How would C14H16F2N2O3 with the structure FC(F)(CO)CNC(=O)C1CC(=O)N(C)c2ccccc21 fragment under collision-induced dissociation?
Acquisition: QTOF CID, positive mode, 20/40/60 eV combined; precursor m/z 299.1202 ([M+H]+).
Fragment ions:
> 91.055 | 4
> 112.058 | 2 "C3H8F2NO+"
> 115.055 | 4
> 117.058 | 17 "C5H8FNO+"
> 130.066 | 3 "C6H9FNO+"
> 132.082 | 30 "C6H11FNO+"
> 142.066 | 2
> 145.053 | 7 "C6H8FNO2+"
> 160.077 | 100
> 188.071 | 6 "C8H11FNO3+"
> 299.121 | 23 "C14H17F2N2O3+"
